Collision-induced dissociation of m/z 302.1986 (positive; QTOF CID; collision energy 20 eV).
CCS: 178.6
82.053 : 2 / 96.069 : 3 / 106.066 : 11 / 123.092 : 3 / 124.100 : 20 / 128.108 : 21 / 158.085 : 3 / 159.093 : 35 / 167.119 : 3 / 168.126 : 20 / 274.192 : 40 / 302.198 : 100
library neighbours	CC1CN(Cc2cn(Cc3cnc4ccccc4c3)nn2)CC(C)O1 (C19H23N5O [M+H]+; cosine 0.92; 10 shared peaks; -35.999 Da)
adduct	[M+H]+
formula	C16H23N5O
fragments	128.108 C7H14NO+; 106.066 C7H8N+
smiles	Cc1ncccc1Cn1cc(CN2CC(C)OC(C)C2)nn1
name	(2R,6S)-2,6-dimethyl-4-({1-[(2-methylpyridin-3-yl)methyl]-1H-1,2,3-triazol-4-yl}methyl)morpholine
